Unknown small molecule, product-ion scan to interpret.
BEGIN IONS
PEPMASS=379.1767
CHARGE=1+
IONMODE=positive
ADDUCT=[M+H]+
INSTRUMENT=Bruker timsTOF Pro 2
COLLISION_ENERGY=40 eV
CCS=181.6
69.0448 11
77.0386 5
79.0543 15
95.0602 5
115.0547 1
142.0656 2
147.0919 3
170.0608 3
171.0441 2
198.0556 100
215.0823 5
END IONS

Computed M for [M+H]+: 379.1767 - 1.0073 = 378.1694
Against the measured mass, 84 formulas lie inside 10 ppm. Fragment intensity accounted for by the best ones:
C21H22N4O3 +0.6 ppm, 100%
C14H22N10OS -1.2 ppm, 100%
C18H23FN4O4 -2.4 ppm, 100%
Coverage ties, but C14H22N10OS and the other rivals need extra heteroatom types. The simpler C21H22N4O3 is right (+0.6 ppm; RDBE 13).
Formulas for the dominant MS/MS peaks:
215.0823 C12H11N2O2+, loss of C9H12N2O
198.0556 C12H8NO2+, loss of C9H15N3O
95.0602 C5H7N2+, loss of C16H16N2O3
79.0543 C6H7+, loss of C15H16N4O3
77.0386 C6H5+, loss of C15H18N4O3; phenyl
69.0448 C3H5N2+, loss of C18H18N2O3
Bond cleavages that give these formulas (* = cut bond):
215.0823 *NC(=O)c1ccccc1Oc1cccnc1
198.0556 *C(=O)c1ccccc1Oc1cccnc1
95.0602 *C(*)Cn1cccn1
79.0543 *c1ccccc1*
With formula C21H22N4O3, the structure that explains the spectrum is C(=O)(NC1CC(Cn2cccn2)CC1O)c1ccccc1Oc1cccnc1.
Record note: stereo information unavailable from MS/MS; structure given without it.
